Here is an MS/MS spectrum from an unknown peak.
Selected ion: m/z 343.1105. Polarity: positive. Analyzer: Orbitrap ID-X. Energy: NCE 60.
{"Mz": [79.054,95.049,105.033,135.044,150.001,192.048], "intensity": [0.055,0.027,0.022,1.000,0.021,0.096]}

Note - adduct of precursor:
[M+H]+
What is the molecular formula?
C18H18N2O3S
What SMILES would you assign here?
CC(C)n1cc2cc(C(=O)NCc3ccc4c(c3)OCO4)sc2c1
Annotated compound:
N-[(2H-1,3-BENZODIOXOL-5-YL)METHYL]-5-(PROPAN-2-YL)-5H-THIENO[2,3-C]PYRROLE-2-CARBOXAMIDE
